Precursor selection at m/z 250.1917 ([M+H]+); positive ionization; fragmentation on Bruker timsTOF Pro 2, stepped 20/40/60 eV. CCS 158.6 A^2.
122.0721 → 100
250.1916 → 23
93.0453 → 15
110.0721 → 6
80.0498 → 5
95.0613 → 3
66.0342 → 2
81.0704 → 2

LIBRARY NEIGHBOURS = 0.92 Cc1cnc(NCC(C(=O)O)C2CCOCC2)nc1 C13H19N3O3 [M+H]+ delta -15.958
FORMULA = C14H23N3O
PRECURSOR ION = C14H24N3O+
FRAGMENTS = 122.0721 C6H8N3+, 110.0721 C5H8N3+, 93.0453 C5H5N2+
SMILES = Cc1ccnc(NCC2CCOC2C(C)(C)C)n1
NAME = N-{[(2S,3R)-2-tert-butyloxolan-3-yl]methyl}-4-methylpyrimidin-2-amine
